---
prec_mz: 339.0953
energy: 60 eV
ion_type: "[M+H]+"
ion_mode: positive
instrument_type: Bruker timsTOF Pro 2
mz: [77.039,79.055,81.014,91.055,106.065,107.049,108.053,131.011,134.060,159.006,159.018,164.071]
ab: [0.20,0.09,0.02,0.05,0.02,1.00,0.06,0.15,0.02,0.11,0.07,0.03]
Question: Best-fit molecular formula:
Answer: C16H13F3N2O3
Question: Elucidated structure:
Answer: NC(=O)COc1cccc(CNC(=O)c2cc(F)c(F)c(F)c2)c1
Question: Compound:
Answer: N-{[3-(carbamoylmethoxy)phenyl]methyl}-3,4,5-trifluorobenzamide
